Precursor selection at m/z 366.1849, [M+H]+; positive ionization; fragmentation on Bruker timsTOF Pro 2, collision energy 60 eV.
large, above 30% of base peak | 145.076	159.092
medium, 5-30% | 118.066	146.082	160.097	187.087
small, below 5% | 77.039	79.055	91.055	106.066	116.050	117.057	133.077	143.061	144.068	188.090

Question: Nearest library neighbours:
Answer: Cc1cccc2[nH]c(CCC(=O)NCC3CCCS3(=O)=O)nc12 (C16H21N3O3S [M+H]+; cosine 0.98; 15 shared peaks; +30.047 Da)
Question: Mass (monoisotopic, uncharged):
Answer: 365.1773
Question: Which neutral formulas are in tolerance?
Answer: C18H27N3O3S (+0.9 ppm), C16H32NO4PS (-3.7 ppm), C18H27F4NS (-6.6 ppm), C14H28F4NO3P (+9.1 ppm); 52 CHNOPSFCl formulas within 10 ppm
Question: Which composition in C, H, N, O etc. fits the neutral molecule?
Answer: C18H27N3O3S
Question: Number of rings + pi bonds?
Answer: 7
Question: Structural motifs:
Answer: amide; sulfone; benzene ring; imidazole
Question: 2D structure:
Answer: Cc1cccc2[nH]c(CCC(=O)NC(CC(C)C)CS(C)(=O)=O)nc12
Question: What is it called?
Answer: N-[(2R)-1-methanesulfonyl-4-methylpentan-2-yl]-3-(4-methyl-1H-1,3-benzodiazol-2-yl)propanamide
